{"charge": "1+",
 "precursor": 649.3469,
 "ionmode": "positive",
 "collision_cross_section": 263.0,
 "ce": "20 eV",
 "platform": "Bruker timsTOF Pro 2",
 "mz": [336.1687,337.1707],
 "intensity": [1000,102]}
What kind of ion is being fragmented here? [2M+Na]+
Monoisotopic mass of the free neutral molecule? 313.1790
What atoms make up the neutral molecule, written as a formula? C18H23N3O2
